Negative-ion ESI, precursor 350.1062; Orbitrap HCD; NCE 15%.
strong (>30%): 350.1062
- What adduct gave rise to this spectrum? [M+Cl]-
- Possible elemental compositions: C12H21N5O3S (+0.9 ppm), C12H19ClFN7 (-2.1 ppm), C11H23ClFN3O4 (+2.2 ppm), C9H19F2N5O5 (+4.4 ppm), C17H18FN3O2 (-4.8 ppm); 18 CHNOPSFCl formulas within 5 ppm
- Empirical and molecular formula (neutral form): C12H21N5O3S
